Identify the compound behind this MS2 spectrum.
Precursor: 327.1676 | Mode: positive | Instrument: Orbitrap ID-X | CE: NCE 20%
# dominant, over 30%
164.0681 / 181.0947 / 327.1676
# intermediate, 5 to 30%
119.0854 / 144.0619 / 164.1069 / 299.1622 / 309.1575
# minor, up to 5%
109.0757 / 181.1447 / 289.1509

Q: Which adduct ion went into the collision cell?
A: [M+H]+
Q: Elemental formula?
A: C17H21F3N2O
Q: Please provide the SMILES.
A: CCc1cccc(CC(=O)NCC23CNCC2(C(F)(F)F)C3)c1
Q: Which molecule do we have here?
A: rac-2-(3-ethylphenyl)-N-{[(1R,5S)-5-(trifluoromethyl)-3-azabicyclo[3.1.0]hexan-1-yl]methyl}acetamide
